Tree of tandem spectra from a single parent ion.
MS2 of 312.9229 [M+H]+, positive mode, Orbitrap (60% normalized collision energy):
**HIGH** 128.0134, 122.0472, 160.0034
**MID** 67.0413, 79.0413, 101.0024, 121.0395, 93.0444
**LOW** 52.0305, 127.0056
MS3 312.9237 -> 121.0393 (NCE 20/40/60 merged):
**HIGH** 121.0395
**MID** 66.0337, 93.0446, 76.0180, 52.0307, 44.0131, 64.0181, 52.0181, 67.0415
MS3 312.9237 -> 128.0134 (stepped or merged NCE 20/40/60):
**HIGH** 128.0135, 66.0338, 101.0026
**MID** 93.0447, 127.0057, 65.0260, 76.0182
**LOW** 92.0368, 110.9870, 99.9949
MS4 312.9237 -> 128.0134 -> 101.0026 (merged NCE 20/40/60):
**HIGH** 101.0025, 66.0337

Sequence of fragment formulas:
C7H7ClIN2O2+ -(CH2ClIO)-> C6H5N2O+
C7H7ClIN2O2+ -(C2H2IO2)-> C5H5ClN2+ -(CHN)-> C4H4ClN+
1. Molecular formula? C7H6ClIN2O2
2. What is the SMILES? COC(=O)c1cc(N)nc(Cl)c1I
